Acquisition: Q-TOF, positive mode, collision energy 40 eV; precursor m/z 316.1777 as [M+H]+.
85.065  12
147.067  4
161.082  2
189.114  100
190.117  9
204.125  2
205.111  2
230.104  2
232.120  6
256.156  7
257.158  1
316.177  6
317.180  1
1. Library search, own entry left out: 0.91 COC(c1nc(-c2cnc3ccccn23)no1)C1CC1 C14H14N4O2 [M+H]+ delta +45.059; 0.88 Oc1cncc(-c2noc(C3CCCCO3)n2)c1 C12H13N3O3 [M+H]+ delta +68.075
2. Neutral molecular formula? C16H21N5O2
3. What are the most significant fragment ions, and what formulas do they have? 256.156 C14H18N5+; 232.120 C11H14N5O+; 189.114 C10H13N4+; 85.065 C5H9O+
4. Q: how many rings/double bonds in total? 9
5. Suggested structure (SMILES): COC(c1nc(-c2cnc(C3CCCC3)nc2N)no1)C1CC1
